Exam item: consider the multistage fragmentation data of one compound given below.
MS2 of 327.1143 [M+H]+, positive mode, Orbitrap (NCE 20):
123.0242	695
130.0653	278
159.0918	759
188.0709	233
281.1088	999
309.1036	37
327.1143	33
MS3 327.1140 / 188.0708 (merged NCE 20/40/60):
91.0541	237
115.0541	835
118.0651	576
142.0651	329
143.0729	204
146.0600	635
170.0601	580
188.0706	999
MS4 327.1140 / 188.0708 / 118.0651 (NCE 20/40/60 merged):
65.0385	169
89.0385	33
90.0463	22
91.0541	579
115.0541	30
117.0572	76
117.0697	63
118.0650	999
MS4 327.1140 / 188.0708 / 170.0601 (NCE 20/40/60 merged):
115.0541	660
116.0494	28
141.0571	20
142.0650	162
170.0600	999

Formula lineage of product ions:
C18H16FN2O3+, minus C7H6FNO gives C11H10NO2+, minus C3H2O2 gives C8H8N+
C18H16FN2O3+, minus C7H6FNO gives C11H10NO2+, minus H2O gives C11H8NO+
{"formula": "C18H15FN2O3", "smiles": "O=C(NC(Cc1c[nH]c2ccccc12)C(=O)O)c1ccc(F)cc1", "name": "2-[(4-fluorobenzoyl)amino]-3-(1H-indol-3-yl)propanoic acid"}
